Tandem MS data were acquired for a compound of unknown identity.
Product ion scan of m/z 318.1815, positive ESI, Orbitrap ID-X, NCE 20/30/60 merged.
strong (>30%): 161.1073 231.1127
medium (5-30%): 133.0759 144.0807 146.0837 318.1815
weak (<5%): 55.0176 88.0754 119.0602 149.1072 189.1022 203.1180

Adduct [M+H]+ -> M = 318.1815 - 1.0073 = 317.1742 Da
Candidates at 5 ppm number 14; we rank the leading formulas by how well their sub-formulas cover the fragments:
C17H23N3O3 +0.9 ppm, 100%
C11H24N7O2P +4.1 ppm, 93%
C8H25FN7O3P +0.5 ppm, 88%
C10H23N9OS -1.3 ppm, 54%
C15H25F2N3S +1.6 ppm, 51%
Chosen: C17H23N3O3. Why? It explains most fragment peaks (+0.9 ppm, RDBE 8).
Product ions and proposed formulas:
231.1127 C13H15N2O2+, loss of morpholine (C4H9NO)
161.1073 C10H13N2+, loss of C7H11NO3
146.0837 C9H10N2+, loss of C8H14NO3
144.0807 C10H10N+, loss of C7H14N2O3
133.0759 C8H9N2+, loss of C9H15NO3
Identified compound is 3,3-dimethyl-1-[3-(4-morpholinyl)-3-oxopropyl]-3,4-dihydro-2(1H)-quinoxalinone; C17H23N3O3; CC1(C)Nc2ccccc2N(CCC(=O)N2CCOCC2)C1=O
